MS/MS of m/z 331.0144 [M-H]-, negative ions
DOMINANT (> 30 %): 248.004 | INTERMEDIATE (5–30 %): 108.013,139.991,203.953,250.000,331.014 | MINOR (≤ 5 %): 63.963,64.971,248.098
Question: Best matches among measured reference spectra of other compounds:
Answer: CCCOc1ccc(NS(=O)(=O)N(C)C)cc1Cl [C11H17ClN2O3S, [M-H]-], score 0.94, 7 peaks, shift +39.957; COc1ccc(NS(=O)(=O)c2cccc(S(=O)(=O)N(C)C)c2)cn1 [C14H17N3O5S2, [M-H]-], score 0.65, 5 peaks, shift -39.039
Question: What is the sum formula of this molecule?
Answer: C10H12ClF3N2O3S
Question: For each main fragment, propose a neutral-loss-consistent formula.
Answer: 203.953 C6H3ClNO3S-, 139.991 C6H3ClNO-, 108.013 C2H6NO2S-
Question: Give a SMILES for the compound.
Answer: CN(C)S(=O)(=O)Nc1ccc(OCC(F)(F)F)c(Cl)c1
Question: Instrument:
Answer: Bruker timsTOF Pro 2
Question: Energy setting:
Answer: stepped 20/40/60 eV
Question: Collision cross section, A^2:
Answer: 166.7
